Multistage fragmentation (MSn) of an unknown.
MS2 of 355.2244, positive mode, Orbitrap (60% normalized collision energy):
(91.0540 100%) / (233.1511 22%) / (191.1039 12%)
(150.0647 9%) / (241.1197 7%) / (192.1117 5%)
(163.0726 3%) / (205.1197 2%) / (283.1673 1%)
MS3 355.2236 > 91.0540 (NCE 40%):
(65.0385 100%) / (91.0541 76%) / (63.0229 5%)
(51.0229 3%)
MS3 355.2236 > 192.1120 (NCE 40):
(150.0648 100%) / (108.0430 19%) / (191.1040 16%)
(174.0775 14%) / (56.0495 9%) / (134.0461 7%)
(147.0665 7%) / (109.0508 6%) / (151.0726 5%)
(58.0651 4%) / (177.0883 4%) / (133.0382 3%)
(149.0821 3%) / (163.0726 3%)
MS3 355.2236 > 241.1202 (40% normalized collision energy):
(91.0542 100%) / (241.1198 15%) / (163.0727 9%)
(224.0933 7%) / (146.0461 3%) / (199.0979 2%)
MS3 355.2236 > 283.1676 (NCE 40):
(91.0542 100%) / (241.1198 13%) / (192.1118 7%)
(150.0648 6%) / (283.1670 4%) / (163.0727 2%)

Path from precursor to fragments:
C19H27N6O+ -(C12H20N6O)-> C7H7+
C19H27N6O+ -(C11H15O)-> C8H12N6+
C19H27N6O+ -(C7H14O)-> C12H13N6+
C19H27N6O+ -(C4H8O)-> C15H19N6+
adduct	[M+H]+
formula	C19H26N6O
class	Purines and purine derivatives
smiles	C(C)(C)n1cnc2c(NCc3ccccc3)nc(NC(CC)CO)nc21
name	roscovitine
